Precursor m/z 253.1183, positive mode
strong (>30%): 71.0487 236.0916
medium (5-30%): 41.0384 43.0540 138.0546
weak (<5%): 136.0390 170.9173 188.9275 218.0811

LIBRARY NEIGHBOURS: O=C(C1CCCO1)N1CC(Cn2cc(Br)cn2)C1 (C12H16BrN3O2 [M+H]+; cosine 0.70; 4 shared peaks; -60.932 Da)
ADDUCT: [M+NH4]+
FORMULA: C12H13NO4
FRAGMENTS: 236.0916 C12H14NO4+; 138.0546 C7H8NO2+; 71.0487 C4H7O+; 43.0540 C3H7+; 41.0384 C3H5+
SMILES: O=C(O)c1cccc(NC(=O)C2CCCO2)c1
INSTRUMENT: Orbitrap ID-X
COLLISION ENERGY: stepped or merged NCE 15/20/60
